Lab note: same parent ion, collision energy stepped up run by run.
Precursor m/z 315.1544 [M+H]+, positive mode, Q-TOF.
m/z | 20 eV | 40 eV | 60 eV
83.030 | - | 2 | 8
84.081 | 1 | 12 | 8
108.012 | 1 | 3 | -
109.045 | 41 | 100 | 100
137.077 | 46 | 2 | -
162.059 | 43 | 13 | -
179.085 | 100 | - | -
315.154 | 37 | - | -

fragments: 162.059 C6H12NO2S+, 137.077 C9H10F+, 109.045 C7H6F+, 84.081 C5H10N+
formula: C15H23FN2O2S
smiles: CCC(NCC1CCCN1S(C)(=O)=O)c1ccccc1F
name: [1-(2-fluorophenyl)propyl]({[(2R)-1-methanesulfonylpyrrolidin-2-yl]methyl})amine
